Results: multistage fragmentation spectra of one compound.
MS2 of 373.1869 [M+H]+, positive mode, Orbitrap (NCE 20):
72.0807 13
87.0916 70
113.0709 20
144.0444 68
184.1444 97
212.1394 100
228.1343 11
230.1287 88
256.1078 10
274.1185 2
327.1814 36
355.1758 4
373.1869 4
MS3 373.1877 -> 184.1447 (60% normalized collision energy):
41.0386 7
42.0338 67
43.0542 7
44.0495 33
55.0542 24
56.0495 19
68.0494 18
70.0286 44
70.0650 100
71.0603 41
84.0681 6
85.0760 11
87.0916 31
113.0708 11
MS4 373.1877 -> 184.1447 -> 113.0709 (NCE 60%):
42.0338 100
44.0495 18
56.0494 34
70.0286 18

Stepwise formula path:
C19H25N4O4+ -(C10H7NO3)-> C9H18N3O+ -(C4H9N)-> C5H9N2O+
formula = C19H24N4O4
smiles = c1(C(=O)N2CCN(C(=O)NC(C(=O)O)C(C)C)CC2)cc2ccccc2[nH]1
